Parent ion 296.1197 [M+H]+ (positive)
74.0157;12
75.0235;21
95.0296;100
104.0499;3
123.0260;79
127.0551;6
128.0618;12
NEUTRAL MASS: 295.1121
FORMULA: C17H14FN3O
FRAGMENTS: 123.0260 C7H4FO+, 104.0499 C7H6N+, 95.0296 C6H4F+
NAME: 2-fluoro-N-(3-methyl-5-phenyl-1H-pyrazol-4-yl)benzamide
SMILES: Cc1n[nH]c(-c2ccccc2)c1NC(=O)c1ccccc1F
INSTRUMENT: Bruker timsTOF Pro 2
COLLISION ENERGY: 60 eV
CCS: 170.9
